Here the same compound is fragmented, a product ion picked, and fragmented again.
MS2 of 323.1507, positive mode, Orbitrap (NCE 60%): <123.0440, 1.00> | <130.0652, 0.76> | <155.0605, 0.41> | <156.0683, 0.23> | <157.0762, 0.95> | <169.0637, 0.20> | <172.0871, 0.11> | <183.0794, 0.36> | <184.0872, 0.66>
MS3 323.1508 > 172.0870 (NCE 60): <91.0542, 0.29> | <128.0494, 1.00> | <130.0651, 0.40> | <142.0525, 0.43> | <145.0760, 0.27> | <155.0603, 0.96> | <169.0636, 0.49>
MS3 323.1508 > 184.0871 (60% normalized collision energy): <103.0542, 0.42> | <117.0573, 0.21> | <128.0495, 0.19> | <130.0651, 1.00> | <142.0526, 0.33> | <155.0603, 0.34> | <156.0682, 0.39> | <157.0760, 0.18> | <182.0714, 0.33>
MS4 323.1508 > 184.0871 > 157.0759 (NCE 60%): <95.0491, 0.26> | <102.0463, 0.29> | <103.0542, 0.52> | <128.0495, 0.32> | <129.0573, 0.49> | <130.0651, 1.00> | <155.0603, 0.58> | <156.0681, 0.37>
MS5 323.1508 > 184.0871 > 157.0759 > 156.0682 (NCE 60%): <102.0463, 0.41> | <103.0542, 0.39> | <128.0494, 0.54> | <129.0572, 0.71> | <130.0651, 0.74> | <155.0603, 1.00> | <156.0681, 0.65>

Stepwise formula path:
C18H19N4O2+ -(C8H9NO2)-> C10H10N3+
C18H19N4O2+ -(C7H9NO2)-> C11H10N3+ -(CHN)-> C10H9N2+ -(H)-> C10H8N2+
ADDUCT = [M+H]+
FORMULA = C18H18N4O2
SMILES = Cc1cc(C(=O)N2CCc3[nH]cnc3C2c2cccnc2)oc1C
